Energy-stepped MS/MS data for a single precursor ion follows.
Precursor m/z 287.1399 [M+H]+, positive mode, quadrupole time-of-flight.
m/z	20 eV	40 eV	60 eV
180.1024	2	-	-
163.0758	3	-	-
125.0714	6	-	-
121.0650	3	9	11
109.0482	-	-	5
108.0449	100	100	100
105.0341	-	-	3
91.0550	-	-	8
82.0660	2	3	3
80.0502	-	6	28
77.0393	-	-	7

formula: C16H18N2O3
smiles: COC(=O)CC(NC(=O)c1c[nH]cc1C)c1ccccc1
name: methyl 3-[(4-methyl-1H-pyrrol-3-yl)formamido]-3-phenylpropanoate
